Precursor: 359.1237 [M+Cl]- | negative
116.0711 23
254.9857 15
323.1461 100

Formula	C13H20N6O4
Fragments	323.1461 C13H19N6O4-, 116.0711 C5H10NO2-
Neutral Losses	ClH (hydrogen chloride) to 323.1461
Class	Organic acids and derivatives > Carboxylic acids and derivatives > Amino acids, peptides, and analogues
Smiles	CC(C)C(N)C(=O)OCCOCn1cnc2c(=O)nc(N)[nH]c21
Name	Valacyclovir
Instrument	Orbitrap ID-X
Collision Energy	20% (normalized)
